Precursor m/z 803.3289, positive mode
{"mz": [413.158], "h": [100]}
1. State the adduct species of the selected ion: [2M+Na]+
2. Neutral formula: C22H22N4O3
3. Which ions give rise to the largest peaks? 413.158 C22H22N4NaO3+
4. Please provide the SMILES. Cc1noc(C(C)NC(=O)C(Cc2ccccc2)N2Cc3ccccc3C2=O)n1
5. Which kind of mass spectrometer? Bruker timsTOF Pro 2
6. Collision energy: 20/40/60 eV combined
7. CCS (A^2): 276.6
